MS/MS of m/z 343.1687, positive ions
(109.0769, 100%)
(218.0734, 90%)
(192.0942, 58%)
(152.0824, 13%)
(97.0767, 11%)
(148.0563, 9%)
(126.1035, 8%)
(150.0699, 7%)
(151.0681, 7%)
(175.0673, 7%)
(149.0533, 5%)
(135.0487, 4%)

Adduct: [M+H]+
Candidate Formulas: C19H23ClN4 (+0.9 ppm), C17H19FN6O (+2.9 ppm), C14H29ClFN2O2P (-7.3 ppm); 54 CHNOPSFCl formulas within 10 ppm
Formula: C17H19FN6O
Groups: urea; benzene ring; pyrazole; aryl fluoride
Smiles: Cc1cc(NC(=O)NCCc2ccnn2C)nn1-c1cccc(F)c1
Instrument: Bruker timsTOF Pro 2
Collision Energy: 40 eV
Ccs: 182.9
